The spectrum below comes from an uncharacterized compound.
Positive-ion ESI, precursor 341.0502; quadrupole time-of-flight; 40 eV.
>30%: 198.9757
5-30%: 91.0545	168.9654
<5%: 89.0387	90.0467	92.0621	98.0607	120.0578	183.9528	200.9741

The [M+H]+ assignment implies a neutral mass of 341.0502 - 1.0073 = 340.0429 Da.
The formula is C14H17BrN2O3 (+2.0 ppm, RDBE 7).
Here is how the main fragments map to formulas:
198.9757 C8H8BrO+, loss of C6H10N2O2
168.9654 C7H6Br+, loss of C7H12N2O3
120.0578 C8H8O+, loss of C6H10BrN2O2
92.0621 C7H8+, loss of C7H10BrN2O3
91.0545 C7H7+, loss of C7H11BrN2O3; benzyl/tropylium
90.0467 C7H6+, loss of C7H12BrN2O3
Structure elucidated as COc1cc(Br)cc(CNC(=O)C2(C)CCNC2=O)c1; its formula is C14H17BrN2O3.
